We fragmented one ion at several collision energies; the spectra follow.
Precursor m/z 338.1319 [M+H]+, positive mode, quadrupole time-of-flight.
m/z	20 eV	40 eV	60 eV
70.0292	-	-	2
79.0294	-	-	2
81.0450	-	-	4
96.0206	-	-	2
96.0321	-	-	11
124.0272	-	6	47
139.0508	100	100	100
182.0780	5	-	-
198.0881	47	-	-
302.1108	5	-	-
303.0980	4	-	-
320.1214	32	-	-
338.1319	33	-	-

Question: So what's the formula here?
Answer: C16H17F2N3O3
Question: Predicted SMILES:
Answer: c1(F)ccc(F)c(C2CC(O)CN2C(=O)c2cc(OC)n(C)n2)c1
Question: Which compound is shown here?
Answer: 5-(2,5-difluorophenyl)-1-(5-methoxy-1-methyl-1H-pyrazole-3-carbonyl)pyrrolidin-3-ol
